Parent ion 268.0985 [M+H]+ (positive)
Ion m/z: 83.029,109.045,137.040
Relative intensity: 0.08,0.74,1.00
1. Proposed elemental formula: C13H14FNO4
2. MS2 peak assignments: 137.040 C8H6FO+, 109.045 C7H6F+
3. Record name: 4-(4-fluoro-3-methylbenzoyl)morpholine-3-carboxylic acid
4. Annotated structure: Cc1cc(C(=O)N2CCOCC2C(=O)O)ccc1F
5. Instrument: Bruker timsTOF Pro 2
6. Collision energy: 40 eV
7. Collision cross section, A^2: 157.6
